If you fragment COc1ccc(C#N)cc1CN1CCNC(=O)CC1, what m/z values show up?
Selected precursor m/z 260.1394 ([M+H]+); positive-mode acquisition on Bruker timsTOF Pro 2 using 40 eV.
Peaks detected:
116.050 ... 1.00 <C8H6N+>; 146.060 ... 0.28 <C9H8NO+>; 89.039 ... 0.21 <C7H5+>; 118.066 ... 0.07 <C8H8N+>; 144.055 ... 0.04; 91.055 ... 0.03 <C7H7+>
CCS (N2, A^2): 163.9
